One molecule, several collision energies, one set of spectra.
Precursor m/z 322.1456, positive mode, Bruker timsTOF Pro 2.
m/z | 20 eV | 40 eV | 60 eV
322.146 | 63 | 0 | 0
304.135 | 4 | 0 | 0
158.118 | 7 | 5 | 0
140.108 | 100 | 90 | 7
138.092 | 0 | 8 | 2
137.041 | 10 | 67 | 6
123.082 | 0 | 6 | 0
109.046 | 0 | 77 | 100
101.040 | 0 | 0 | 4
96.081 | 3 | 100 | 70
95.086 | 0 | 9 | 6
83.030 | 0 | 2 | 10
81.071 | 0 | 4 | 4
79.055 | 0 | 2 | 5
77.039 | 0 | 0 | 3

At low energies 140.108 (C8H14NO+) dominates the spectrum; 109.046 (C7H6F+) does so at high energies.
Which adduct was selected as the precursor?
[M+H]+
Write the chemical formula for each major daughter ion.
140.108 C8H14NO+, 137.041 C8H6FO+, 109.046 C7H6F+, 96.081 C6H10N+, 83.030 C5H4F+
Formula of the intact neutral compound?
C17H20FNO4
Top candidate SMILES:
O=C(O)CCC1CCCN(C(=O)C2Cc3cc(F)ccc3O2)C1
